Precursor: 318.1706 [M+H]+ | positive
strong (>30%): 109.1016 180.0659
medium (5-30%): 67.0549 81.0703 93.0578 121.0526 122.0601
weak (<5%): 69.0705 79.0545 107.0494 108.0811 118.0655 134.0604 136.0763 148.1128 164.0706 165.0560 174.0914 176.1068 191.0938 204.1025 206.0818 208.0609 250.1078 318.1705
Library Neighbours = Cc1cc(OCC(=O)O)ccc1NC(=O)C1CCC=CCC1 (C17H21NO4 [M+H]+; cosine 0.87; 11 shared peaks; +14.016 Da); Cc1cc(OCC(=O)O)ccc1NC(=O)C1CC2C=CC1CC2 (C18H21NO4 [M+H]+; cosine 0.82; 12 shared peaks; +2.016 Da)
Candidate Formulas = C10H25ClFN5O3 (+1.0 ppm), C15H24FNO5 (-1.7 ppm), C18H23NO4 (+1.9 ppm), C8H21F2N7O4 (+3.2 ppm), C8H25Cl2N9 (+7.3 ppm); 26 CHNOPSFCl formulas within 10 ppm
Formula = C18H23NO4
Fragments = 180.0659 C9H10NO3+, 122.0601 C7H8NO+, 121.0526 C7H7NO+, 109.1016 C8H13+, 93.0578 C6H7N+
Groups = carboxylic acid, amide, benzene ring
Smiles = CC1=CCC(C)(C(=O)Nc2ccc(OCC(=O)O)cc2C)CC1
Name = 2-[4-(1,4-dimethylcyclohex-3-ene-1-amido)-3-methylphenoxy]acetic acid
Instrument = Bruker timsTOF Pro 2
Collision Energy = 40 eV
Ccs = 179.2
